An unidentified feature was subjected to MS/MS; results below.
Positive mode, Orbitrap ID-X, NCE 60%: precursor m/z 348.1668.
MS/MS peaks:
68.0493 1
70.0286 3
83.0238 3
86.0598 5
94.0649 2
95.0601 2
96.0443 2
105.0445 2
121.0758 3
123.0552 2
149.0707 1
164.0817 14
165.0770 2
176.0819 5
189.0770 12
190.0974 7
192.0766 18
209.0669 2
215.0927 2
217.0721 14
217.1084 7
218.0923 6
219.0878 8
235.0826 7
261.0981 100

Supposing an [M+H]+ ion, M works out to 348.1668 - 1.0073 = 347.1595 Da.
Within 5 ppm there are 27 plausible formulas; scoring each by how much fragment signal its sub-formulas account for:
C16H21N5O4 +0.5 ppm, 100%
C14H23F2N5OS +1.1 ppm, 81%
C10H22N9O3P +3.5 ppm, 82%
Assigned: C16H21N5O4; ppm error +0.5; rings + double bonds 9.
My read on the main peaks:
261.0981 C12H13N4O3+, loss of morpholine (C4H9NO)
235.0826 C10H11N4O3+, loss of C6H11NO
219.0878 C10H11N4O2+, loss of C6H11NO2
217.0721 C10H9N4O2+, loss of C6H13NO2
189.0770 C9H9N4O+, loss of C7H13NO3
For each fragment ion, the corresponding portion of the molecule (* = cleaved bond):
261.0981 *CCn1c(=O)c2c(nc3oc(C)c(C)n32)n(C)c1=O
235.0826 *n1c(=O)c2c(nc3oc(C)c(C)n32)n(C)c1=O
Answer: C16H21N5O4, C1COCCN1CCn1c(=O)c2c(nc3oc(C)c(C)n32)n(C)c1=O
